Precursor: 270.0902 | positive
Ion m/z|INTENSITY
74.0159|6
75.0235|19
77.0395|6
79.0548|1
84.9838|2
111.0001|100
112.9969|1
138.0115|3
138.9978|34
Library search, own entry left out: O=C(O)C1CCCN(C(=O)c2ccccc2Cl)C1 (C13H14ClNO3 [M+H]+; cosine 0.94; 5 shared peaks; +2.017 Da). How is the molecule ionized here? [M+H]+. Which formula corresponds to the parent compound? C13H16ClNO3. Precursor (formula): C13H17ClNO3+. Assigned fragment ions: 138.0115 C7H5ClN+, 111.0001 C6H4Cl+, 77.0395 C6H5+, 75.0235 C6H3+, 74.0159 C6H2+. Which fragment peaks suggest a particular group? 77.0395 = phenyl. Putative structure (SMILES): O=C(NC1(CCO)CCOC1)c1ccc(Cl)cc1. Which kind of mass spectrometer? Bruker timsTOF Pro 2. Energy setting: 60 eV.
